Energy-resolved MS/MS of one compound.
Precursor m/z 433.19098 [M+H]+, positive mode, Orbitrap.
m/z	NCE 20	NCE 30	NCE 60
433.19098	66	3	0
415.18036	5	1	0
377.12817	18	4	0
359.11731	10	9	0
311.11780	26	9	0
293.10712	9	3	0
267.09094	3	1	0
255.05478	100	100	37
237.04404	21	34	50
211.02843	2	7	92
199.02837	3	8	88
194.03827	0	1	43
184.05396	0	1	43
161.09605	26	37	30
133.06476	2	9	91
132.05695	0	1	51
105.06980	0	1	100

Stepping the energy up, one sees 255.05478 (C9H11N4O3S+) lose its lead to 105.06980 (C8H9+).
Top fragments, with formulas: 377.12817 C17H21N4O4S+, 359.11731 C17H19N4O3S+, 255.05478 C9H11N4O3S+, 237.04404 C9H9N4O2S+, 211.02843 C7H7N4O2S+, 199.02837 C6H7N4O2S+, 161.09605 C11H13O+, 133.06476 C9H9O+
So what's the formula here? C21H28N4O4S
Name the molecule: 8-butan-2-ylsulfanyl-7-[3-(4-ethylphenoxy)-2-hydroxypropyl]-3-methylpurine-2,6-dione
Structure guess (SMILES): CCc1ccc(OCC(O)Cn2c(SC(C)CC)nc3c2c(=O)[nH]c(=O)n3C)cc1
